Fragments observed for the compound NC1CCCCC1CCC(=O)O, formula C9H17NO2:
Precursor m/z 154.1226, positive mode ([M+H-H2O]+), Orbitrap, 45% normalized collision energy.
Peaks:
55.0540:9 67.0540:45 91.0540:18 93.0696:17 95.0853:100 109.1010:9 119.0854:12 154.1227:14
